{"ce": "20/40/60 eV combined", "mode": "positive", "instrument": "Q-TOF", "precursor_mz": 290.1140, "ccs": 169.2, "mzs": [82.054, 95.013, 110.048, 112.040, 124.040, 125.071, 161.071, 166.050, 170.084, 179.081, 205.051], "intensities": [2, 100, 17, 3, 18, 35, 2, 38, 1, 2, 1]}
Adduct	[M+H]+
Neutral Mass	289.1063
Formula	C14H15N3O4
Name	3-[(furan-3-yl)formamido]-N-(2-methoxypyridin-3-yl)propanamide
Smiles	COc1ncccc1NC(=O)CCNC(=O)c1ccoc1
